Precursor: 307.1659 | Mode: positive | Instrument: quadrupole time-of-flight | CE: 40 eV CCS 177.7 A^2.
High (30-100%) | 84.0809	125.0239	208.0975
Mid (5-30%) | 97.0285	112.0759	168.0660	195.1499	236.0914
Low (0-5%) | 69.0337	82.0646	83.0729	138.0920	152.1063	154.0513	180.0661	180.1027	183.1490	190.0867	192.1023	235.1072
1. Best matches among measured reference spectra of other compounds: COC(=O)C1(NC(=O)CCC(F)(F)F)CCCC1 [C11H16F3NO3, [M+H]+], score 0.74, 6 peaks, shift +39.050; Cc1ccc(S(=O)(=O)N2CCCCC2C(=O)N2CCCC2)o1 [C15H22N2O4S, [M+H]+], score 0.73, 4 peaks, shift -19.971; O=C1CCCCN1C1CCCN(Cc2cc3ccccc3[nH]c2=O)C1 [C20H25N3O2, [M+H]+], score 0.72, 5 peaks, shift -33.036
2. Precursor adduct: [M+H]+
3. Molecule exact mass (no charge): 306.1580
4. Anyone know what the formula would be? C16H22N2O4
5. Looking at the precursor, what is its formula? C16H23N2O4+
6. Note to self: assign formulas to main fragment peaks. 236.0914 C12H14NO4+; 208.0975 C11H14NO3+; 195.1499 C11H19N2O+; 168.0660 C8H10NO3+; 125.0239 C6H5O3+; 112.0759 C6H10NO+; 97.0285 C5H5O2+; 84.0809 C5H10N+
7. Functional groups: amide, tertiary amine, piperidine
8. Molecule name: N-(cyclopropylmethyl)-1-[(5-hydroxy-4-oxo-4H-pyran-2-yl)methyl]piperidine-3-carboxamide
9. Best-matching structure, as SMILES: O=C(NCC1CC1)C1CCCN(Cc2cc(=O)c(O)co2)C1
